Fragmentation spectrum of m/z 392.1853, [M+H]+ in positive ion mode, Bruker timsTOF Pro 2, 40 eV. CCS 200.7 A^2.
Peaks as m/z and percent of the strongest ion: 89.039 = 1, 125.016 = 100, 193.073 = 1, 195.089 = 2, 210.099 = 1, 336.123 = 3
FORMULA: C19H26ClN5O2
RDBE: 9
GROUPS: amide, benzene ring, morpholine, aryl chloride
SMILES: CC(C)Cn1c(C(=O)NCc2ccc(Cl)cc2)nnc1N1CCOC(C)C1
